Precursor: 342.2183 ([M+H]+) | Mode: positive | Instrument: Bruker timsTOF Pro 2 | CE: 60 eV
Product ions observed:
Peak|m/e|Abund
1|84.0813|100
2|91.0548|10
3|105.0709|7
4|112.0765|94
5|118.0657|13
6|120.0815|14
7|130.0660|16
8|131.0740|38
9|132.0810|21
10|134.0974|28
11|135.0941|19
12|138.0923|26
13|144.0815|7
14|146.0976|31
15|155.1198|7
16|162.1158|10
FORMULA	C20H27N3O2
GROUPS	amide, aniline nitrogen, benzene ring, piperidine
SMILES	CN1CCN(C(=O)C2CCCN(C(=O)C3CC3)C2)Cc2ccccc21
